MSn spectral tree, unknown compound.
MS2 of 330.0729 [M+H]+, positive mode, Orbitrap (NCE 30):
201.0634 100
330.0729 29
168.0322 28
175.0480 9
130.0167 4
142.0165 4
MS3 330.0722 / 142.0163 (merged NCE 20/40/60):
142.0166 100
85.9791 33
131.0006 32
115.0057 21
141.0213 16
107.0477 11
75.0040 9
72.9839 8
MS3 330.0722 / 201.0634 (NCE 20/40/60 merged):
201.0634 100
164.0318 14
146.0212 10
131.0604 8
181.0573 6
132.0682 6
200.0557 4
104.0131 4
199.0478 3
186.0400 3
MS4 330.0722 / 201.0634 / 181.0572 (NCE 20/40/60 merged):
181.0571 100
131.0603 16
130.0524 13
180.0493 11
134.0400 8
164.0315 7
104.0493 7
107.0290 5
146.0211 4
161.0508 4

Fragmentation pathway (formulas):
C13H12ClF3N5+, minus C8H7F3N2 gives C5H5ClN3+
C13H12ClF3N5+, minus C4H4ClN3 gives C9H8F3N2+, minus FH gives C9H7F2N2+
- Which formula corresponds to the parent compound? C13H11ClF3N5
- Propose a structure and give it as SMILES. FC(F)(F)c1ccnc(N2CC(Nc3ncc(Cl)cn3)C2)c1
